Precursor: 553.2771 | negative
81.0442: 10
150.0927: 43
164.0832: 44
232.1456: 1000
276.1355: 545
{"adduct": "[2M-H]-", "formula": "C14H19N3O3", "smiles": "Cn1nccc1C(NC(=O)C1CCC=CCC1)C(=O)O", "instrument": "Bruker timsTOF Pro 2", "collision_energy": "20/40/60 eV combined", "ccs": "237.0"}
